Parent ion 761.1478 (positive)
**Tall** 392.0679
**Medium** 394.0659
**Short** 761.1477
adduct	[2M+Na]+
formula	C18H15N3O4S
precursor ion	C36H30N6NaO8S2+
instrument	Bruker timsTOF Pro 2
collision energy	stepped 20/40/60 eV
ccs	248.4
